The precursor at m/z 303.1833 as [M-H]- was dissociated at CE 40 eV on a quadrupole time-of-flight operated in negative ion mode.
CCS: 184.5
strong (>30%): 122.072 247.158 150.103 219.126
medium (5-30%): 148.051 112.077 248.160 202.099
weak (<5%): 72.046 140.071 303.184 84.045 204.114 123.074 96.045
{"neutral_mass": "304.1899", "formula": "C16H24N4O2", "fragments": "247.158 C13H19N4O-; 219.126 C11H15N4O-; 150.103 C8H12N3-; 148.051 C7H6N3O-; 122.072 C6H8N3-", "groups": "amide, pyrrolidine, pyrazole", "smiles": "CCC(=O)N1CCC(C(=O)Nc2cc(C3CC3)n(CC)n2)C1"}
